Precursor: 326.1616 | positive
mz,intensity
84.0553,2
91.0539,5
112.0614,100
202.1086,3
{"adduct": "[M+H]+", "formula": "C17H19N5O2", "diagnostic_ions": "91.0539 = benzyl/tropylium", "smiles": "COc1cc(CNc2nnn(C)n2)ccc1OCc1ccccc1", "name": "N-[4-(benzyloxy)-3-methoxybenzyl]-N-(2-methyl-2H-tetraazol-5-yl)amine", "instrument": "Orbitrap ID-X", "collision_energy": "NCE 15"}
